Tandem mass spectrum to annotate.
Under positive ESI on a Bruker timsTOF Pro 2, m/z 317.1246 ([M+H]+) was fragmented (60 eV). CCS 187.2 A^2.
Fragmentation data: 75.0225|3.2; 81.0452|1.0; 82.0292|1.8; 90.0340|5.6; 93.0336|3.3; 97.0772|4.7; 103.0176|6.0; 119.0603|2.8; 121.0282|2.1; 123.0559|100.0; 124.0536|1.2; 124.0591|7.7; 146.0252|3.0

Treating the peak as [M+H]+ leaves a neutral of 317.1246 - 1.0073 = 316.1173 Da.
50 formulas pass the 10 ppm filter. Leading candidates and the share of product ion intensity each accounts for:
C15H16N4O4 +0.5 ppm, 100%
C13H18F2N4OS +1.2 ppm, 100%
C12H17FN4O5 -3.1 ppm, 100%
C9H17N8O3P +3.8 ppm, 100%
Rather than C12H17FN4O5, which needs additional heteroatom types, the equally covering C15H16N4O4 is selected (+0.5 ppm, RDBE 10).
So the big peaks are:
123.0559 C6H7N2O+, loss of C9H10N2O3
103.0176 C7H3O+, loss of C8H14N4O3
97.0772 C5H9N2+, loss of C10H8N2O4
90.0340 C6H4N+, loss of C9H13N3O4
75.0225 C6H3+, loss of C9H14N4O4
Pretty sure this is 2-{[4-(1,3-dimethyl-1H-pyrazole-5-amido)phenyl]formamido}acetic acid, C15H16N4O4, SMILES Cc1cc(C(=O)Nc2ccc(C(=O)NCC(=O)O)cc2)n(C)n1.
